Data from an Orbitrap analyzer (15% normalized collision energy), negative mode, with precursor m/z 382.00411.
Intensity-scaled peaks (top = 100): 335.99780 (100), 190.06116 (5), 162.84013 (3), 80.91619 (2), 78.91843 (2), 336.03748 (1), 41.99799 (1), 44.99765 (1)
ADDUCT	[M+HCOO]-
FORMULA	C13H12BrN3O3
SMILES	c1(C(=O)NCCNC(=O)c2ccc(Br)o2)cccnc1
